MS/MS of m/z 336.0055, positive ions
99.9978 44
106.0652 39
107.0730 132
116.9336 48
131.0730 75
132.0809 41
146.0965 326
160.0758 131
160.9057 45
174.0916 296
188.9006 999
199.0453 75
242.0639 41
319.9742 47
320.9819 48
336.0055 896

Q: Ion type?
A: [M+H]+
Q: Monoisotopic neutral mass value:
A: 334.9979
Q: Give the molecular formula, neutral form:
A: C15H14BrNOS
Q: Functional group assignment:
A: ketone; aniline nitrogen; benzene ring; thiophene; aryl bromide
Q: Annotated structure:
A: CN(C)c1ccc(C=CC(=O)c2ccc(Br)s2)cc1
Q: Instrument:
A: Orbitrap ID-X
Q: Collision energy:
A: stepped or merged NCE 15/20/60
